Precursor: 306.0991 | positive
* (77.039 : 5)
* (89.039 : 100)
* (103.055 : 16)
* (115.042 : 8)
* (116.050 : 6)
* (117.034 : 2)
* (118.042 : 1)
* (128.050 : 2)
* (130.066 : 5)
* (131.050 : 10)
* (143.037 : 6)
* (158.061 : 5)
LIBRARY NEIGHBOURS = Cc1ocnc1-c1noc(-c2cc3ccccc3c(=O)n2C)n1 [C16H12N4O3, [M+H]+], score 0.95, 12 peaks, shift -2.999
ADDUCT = [M+H]+
FORMULA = C16H11N5O2
PRECURSOR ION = C16H12N5O2+
DIAGNOSTIC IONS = 77.039 = phenyl
RDBE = 14
SMILES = Cn1c(-c2nc(-c3cnccn3)no2)cc2ccccc2c1=O
INSTRUMENT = Bruker timsTOF Pro 2
COLLISION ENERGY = 60 eV
CCS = 171.3
